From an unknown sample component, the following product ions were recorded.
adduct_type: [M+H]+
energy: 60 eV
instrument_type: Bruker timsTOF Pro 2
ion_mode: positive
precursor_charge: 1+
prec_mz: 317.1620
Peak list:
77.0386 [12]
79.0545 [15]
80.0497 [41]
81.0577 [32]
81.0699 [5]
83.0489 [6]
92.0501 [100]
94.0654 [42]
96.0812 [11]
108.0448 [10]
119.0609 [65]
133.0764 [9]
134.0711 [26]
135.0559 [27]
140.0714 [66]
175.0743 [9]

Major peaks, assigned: 140.0714 C7H10NO2+, 135.0559 C7H7N2O+, 134.0711 C7H8N3+, 119.0609 C7H7N2+, 94.0654 C6H8N+, 92.0501 C6H6N+, 81.0577 C5H7N+, 80.0497 C5H6N+. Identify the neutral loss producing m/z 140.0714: C9H11N3O. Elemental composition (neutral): C16H20N4O3. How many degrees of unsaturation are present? 9. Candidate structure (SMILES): COC(=O)N1CCC(Cc2nc(-c3cccc(C)n3)no2)CC1.
